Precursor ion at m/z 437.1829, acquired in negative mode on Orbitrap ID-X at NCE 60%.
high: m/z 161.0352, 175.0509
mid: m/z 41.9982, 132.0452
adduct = [M-H]-
neutral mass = 438.1903
precursor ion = C23H25N4O5-
fragments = 175.0509 C9H7N2O2-; 161.0352 C8H5N2O2-; 132.0452 C8H6NO-; 41.9982 CNO-
formula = C23H26N4O5
smiles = O=C(CCn1c(=O)c2ccccc2n(CC(=O)NC2CCCC2)c1=O)NCc1ccco1
